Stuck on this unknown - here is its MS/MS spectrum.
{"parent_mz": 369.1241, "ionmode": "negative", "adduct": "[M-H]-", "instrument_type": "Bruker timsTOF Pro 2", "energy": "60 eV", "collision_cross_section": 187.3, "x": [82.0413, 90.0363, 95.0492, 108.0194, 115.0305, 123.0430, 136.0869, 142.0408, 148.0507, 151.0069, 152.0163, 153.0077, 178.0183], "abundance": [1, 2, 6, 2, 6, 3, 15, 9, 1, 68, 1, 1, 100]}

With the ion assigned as [M-H]-, the free molecule has mass 369.1241 + 1.0073 = 370.1314.
Formula: C18H19ClN6O, +1.3 ppm, RDBE 12 (one of 108 candidates at 10 ppm).
Product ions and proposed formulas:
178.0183 C8H5ClN3-, loss of C10H13N3O
142.0408 C8H4N3-, loss of C10H14ClN3O
136.0869 C7H10N3-, loss of C11H8ClN3O
Solution: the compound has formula C18H19ClN6O and SMILES CC(=O)Nc1c[nH]nc1C1CCCN(c2ncnc3cc(Cl)ccc23)C1.
